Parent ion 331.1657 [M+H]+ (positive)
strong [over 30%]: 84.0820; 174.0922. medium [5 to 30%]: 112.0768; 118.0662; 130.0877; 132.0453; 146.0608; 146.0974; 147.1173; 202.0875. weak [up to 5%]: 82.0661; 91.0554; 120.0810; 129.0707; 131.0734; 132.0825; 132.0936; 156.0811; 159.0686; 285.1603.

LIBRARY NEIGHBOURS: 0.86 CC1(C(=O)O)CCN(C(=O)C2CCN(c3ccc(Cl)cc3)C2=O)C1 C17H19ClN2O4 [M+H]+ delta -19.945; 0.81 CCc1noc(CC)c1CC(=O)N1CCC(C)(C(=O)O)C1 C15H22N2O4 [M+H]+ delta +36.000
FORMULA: C18H22N2O4
NAME: 3-methyl-1-[1-(4-methylphenyl)-2-oxopyrrolidine-3-carbonyl]pyrrolidine-3-carboxylic acid
SMILES: CC1(C(=O)O)CCN(C(=O)C2CCN(c3ccc(C)cc3)C2=O)C1
INSTRUMENT: Bruker timsTOF Pro 2
COLLISION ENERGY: 40 eV
CCS: 181.3
